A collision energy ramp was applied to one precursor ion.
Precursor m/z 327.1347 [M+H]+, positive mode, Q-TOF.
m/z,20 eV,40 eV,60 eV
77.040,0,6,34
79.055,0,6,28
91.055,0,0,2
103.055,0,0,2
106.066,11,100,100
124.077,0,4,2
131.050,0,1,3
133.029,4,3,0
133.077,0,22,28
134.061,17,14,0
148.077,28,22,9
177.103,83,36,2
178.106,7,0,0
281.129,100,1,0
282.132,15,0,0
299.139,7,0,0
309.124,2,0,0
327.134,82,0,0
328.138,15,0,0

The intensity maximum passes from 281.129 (C17H17N2O2+) at low energy to 106.066 (C7H8N+) at high energy.
What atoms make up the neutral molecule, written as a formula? C18H18N2O4. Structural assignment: Cc1cnc(C(=O)N2CCOc3ccccc3C2C(=O)O)cc1C.
